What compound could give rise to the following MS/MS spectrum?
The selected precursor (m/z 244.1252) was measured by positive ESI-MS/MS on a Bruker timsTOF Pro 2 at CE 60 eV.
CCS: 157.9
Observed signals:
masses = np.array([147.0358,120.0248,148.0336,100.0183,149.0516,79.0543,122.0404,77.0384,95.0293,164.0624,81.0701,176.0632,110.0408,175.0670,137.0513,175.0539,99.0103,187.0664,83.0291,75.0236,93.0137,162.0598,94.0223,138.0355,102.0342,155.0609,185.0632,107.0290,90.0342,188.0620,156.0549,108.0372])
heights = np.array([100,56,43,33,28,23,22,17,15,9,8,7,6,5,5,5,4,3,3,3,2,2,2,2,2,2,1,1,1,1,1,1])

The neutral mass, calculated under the [M+H]+ assumption, is 244.1252 - 1.0073 = 243.1179 Da.
Candidate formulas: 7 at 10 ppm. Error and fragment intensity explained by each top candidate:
C11H15F2N3O -1.6 ppm, 28%
C14H14FN3 +3.1 ppm, 88%
C13H19ClFN -4.5 ppm, 28%
C6H18FN5O2S +5.8 ppm, 57%
Top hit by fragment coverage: C14H14FN3 [+3.1 ppm, RDBE 9]
Observed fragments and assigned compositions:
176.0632 C9H7FN3+, loss of C5H8
164.0624 C8H7FN3+, loss of C6H8
149.0516 C8H6FN2+, loss of C6H9N
147.0358 C8H4FN2+, loss of C6H11N
81.0701 C6H9+, loss of C8H6FN3
79.0543 C6H7+, loss of C8H8FN3
77.0384 C6H5+, loss of C8H10FN3; phenyl
Fragment-to-structure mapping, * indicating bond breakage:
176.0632 *C(*)Nc1ncnc2ccc(F)cc12
164.0624 *Nc1ncnc2ccc(F)cc12
149.0516 *c1ncnc2ccc(F)cc12
147.0358 *c1ncnc2ccc(F)cc12
Output: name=N-[(1R,5S)-bicyclo[3.1.0]hexan-6-yl]-6-fluoroquinazolin-4-amine; formula=C14H14FN3; smiles=Fc1ccc2ncnc(NC3C4CCCC43)c2c1
